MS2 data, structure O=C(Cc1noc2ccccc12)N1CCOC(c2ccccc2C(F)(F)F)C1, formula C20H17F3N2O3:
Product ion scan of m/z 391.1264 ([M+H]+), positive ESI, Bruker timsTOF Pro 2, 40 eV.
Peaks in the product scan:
373.117:158[C20H16F3N2O2+] 232.096:645 214.084:357[C11H11F3N+] 204.068:173 203.082:146 194.079:148 192.083:553 186.092:154 174.072:195 172.077:111 168.063:160 160.040:288 159.056:178 148.057:721 132.045:999[C8H6NO+] 104.050:95[C7H6N+]
